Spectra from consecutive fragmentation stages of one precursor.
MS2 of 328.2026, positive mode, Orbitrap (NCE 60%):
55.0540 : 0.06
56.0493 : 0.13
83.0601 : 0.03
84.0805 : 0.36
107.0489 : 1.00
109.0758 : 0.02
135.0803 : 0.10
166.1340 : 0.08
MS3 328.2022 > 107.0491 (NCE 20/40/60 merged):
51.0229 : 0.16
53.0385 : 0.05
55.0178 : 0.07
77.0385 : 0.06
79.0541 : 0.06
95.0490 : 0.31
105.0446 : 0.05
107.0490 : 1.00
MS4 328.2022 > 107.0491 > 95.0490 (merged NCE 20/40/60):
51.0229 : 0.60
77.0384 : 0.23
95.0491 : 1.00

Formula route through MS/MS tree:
C19H26N3O2+ -(C12H19N3O)-> C7H7O+ -(C)-> C6H7O+
{"adduct": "[M+H]+", "formula": "C19H25N3O2", "smiles": "CCOc1ccc(CC(=O)N2CCC(c3ccnn3C)CC2)cc1"}
